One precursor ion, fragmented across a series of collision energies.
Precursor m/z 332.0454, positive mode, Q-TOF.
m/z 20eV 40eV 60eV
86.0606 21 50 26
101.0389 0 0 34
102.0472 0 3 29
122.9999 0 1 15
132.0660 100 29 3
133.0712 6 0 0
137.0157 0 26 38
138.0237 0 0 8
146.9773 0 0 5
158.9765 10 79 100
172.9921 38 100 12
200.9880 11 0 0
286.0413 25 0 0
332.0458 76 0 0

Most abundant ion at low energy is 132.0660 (C5H10NO3+); at high energy it is 158.9765 (C7H5Cl2+).
Ionized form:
[M+H]+
MS2 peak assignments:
286.0413 C13H14Cl2NO2+, 200.9880 C9H7Cl2O+, 172.9921 C8H7Cl2+, 158.9765 C7H5Cl2+, 137.0157 C8H6Cl+, 132.0660 C5H10NO3+, 122.9999 C7H4Cl+, 102.0472 C8H6+
Composition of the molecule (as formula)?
C14H15Cl2NO4
Connectivity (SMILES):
O=C(O)C1CN(C(=O)CCc2ccc(Cl)cc2Cl)CCO1
Compound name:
4-[3-(2,4-dichlorophenyl)propanoyl]morpholine-2-carboxylic acid
